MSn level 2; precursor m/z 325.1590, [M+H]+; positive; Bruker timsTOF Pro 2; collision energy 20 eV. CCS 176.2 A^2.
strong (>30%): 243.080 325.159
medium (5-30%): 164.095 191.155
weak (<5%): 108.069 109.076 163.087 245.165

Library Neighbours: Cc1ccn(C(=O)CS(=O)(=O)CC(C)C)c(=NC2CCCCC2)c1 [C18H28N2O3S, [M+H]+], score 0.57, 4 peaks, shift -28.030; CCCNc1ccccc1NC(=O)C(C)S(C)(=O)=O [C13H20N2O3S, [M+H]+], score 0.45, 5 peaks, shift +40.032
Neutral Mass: 324.1508
Formula: C16H24N2O3S
Smiles: Cc1ccn(C(=O)C(C)S(C)(=O)=O)c(=NC2CCCCC2)c1
